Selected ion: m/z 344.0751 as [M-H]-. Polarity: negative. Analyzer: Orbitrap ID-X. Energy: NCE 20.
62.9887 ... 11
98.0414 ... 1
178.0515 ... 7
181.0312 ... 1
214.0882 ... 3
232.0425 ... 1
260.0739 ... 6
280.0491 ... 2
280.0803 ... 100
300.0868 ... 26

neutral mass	345.0824
candidate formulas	C15H14F3NO5 (-0.1 ppm), C11H13F2N7O2S (+1.2 ppm), C12H15F4NO6 (-3.4 ppm), C10H18ClF2N5O2S (-4.1 ppm); 45 CHNOPSFCl formulas within 5 ppm
formula	C15H14F3NO5
smiles	O=C(c1ccc2c(c1)OCCO2)N1CCC(C(=O)O)(C(F)(F)F)C1
